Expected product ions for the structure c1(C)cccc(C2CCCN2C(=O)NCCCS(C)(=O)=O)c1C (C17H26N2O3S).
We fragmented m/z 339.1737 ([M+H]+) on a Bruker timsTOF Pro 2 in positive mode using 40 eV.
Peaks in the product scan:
strong (>30%): 133.0655
medium (5-30%): 159.1177 121.0327 105.0708 144.0940
weak (<5%): 131.0862 202.1231 138.0592 119.0864 70.0666 174.1281 129.0706
